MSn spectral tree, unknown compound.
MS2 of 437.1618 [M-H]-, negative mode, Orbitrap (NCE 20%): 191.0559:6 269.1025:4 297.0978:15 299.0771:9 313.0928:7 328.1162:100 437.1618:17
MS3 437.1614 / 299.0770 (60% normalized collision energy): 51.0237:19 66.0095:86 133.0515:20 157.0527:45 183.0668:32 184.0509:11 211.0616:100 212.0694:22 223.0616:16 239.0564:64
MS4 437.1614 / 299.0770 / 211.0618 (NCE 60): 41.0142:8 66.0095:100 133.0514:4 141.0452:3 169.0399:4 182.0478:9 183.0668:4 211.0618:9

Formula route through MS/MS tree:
C23H22FN4O4-, minus C9H11F gives C14H11N4O4-, minus C3H4O3 gives C11H7N4O-
1. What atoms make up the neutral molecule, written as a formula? C23H23FN4O4
2. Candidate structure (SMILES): CCOc1cc(C2C(C(=O)OC)=C(C)Nc3ncnn32)ccc1OCc1ccccc1F
